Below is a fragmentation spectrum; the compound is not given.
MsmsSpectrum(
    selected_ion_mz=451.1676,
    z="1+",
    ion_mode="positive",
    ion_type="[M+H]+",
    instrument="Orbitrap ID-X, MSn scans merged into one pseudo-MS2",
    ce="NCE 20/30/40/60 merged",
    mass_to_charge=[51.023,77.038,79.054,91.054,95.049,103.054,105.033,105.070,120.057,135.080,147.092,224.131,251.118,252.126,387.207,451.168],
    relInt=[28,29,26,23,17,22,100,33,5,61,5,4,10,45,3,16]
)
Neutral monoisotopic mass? 450.1613. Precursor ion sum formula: C25H27N2O4S+. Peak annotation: 135.080 C9H11O+; 105.070 C8H9+; 105.033 C7H5O+; 79.054 C6H7+; 77.038 C6H5+. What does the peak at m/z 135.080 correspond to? C9H11O+. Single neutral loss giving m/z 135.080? C16H16N2O3S. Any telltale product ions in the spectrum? 105.033 = benzoyl; 91.054 = benzyl/tropylium; 77.038 = phenyl. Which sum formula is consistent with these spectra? C25H26N2O4S. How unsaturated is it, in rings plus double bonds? 14. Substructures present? amide; methoxy; aniline nitrogen; sulfonamide; benzene ring. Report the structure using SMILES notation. COc1ccc(CCS(=O)(=O)Nc2ccc3c(c2)N(C(=O)c2ccccc2)CCC3)cc1.
